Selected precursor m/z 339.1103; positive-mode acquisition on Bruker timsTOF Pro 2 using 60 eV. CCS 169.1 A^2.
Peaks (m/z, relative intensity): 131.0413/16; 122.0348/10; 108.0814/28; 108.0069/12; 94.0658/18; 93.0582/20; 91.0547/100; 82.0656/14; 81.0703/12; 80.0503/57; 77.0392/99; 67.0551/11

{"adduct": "[M+H]+", "formula": "C12H17F3N4O2S", "smiles": "Cn1ncc(C(F)(F)F)c1S(=O)(=O)NC1CC(N)C12CCC2"}
